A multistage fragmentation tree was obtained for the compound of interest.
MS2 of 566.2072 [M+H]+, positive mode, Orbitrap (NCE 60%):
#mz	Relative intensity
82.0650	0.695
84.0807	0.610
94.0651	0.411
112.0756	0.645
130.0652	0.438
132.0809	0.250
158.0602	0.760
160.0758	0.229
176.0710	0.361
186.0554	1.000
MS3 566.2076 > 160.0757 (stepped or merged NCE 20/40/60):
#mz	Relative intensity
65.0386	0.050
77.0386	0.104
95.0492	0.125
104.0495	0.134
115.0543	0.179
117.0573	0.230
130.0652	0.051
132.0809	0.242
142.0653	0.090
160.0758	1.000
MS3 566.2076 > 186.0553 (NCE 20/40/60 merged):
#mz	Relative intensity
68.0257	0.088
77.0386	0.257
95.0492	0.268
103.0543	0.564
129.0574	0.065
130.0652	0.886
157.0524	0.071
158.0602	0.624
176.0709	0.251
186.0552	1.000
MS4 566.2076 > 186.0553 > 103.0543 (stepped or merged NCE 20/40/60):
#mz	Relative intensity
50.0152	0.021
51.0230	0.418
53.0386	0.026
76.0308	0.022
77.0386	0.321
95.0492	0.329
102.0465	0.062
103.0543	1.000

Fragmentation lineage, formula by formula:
C31H29ClN7O2+ -(C21H19ClN6O)-> C10H10NO+
C31H29ClN7O2+ -(C20H21ClN6)-> C11H8NO2+
Formula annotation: C31H28ClN7O2. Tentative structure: c12ccccc1[nH]cc2-c1nc(Nc2cccc(NC(=O)c3cccc(NC(=O)C=CCN(C)C)c3)c2)ncc1Cl. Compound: THZ2.
